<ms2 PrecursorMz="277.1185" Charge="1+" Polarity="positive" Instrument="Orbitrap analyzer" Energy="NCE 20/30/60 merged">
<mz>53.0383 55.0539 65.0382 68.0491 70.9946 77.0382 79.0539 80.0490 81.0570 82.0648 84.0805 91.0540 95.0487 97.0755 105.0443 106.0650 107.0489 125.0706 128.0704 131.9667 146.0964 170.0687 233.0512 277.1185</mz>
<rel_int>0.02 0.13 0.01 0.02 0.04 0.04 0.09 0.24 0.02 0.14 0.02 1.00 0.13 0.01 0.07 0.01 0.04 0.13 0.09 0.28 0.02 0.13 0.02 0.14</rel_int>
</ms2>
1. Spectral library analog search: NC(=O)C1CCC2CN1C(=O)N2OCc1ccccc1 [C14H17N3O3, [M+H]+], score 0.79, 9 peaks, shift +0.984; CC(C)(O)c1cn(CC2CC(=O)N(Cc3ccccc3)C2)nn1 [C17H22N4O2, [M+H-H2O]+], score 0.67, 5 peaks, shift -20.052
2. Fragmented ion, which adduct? [M+H]+
3. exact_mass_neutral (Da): 276.1110
4. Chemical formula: C14H16N2O4
5. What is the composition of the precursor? C14H17N2O4+
6. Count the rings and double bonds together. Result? 8
7. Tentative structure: C1(=O)N2CC(CCC2C(=O)O)N1OCc1ccccc1
